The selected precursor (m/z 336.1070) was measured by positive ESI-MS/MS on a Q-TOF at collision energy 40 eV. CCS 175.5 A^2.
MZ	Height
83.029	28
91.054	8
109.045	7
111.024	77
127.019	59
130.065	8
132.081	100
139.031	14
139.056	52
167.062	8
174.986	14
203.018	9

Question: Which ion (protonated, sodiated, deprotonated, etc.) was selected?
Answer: [M+H]+
Question: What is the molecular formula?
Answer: C17H18FNO3S
Question: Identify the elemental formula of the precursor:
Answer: C17H19FNO3S+
Question: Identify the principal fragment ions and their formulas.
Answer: 174.986 C6H4FO3S+, 139.056 C8H8FO+, 132.081 C9H10N+, 111.024 C6H4FO+, 83.029 C5H4F+
Question: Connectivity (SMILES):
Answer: CCOc1cc(S(=O)(=O)N2CCc3ccccc3C2)ccc1F
Question: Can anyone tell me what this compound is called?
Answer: 2-(3-ethoxy-4-fluorobenzenesulfonyl)-1,2,3,4-tetrahydroisoquinoline
